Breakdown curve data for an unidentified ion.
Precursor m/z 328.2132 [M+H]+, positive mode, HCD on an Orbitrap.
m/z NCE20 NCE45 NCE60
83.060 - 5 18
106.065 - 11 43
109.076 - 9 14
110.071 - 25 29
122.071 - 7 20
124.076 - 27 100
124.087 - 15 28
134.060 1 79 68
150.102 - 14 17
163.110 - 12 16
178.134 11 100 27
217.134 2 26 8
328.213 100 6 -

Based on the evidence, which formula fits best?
C18H25N5O
Assigned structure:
c1(N2CCCC(NC(=O)c3cncc(CC)c3)C2)cc(C)nn1C
